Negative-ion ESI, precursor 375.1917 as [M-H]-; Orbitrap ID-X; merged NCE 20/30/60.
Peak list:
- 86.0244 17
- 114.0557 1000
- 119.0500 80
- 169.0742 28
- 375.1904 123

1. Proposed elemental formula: C20H28N2O5
2. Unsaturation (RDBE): 8
3. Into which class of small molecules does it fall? Organic acids and derivatives > Carboxylic acids and derivatives > Amino acids, peptides, and analogues
4. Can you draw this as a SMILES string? CC(C)C(C(=O)N1CCCC1C(=O)O)N(C)C(=O)C(O)Cc1ccccc1
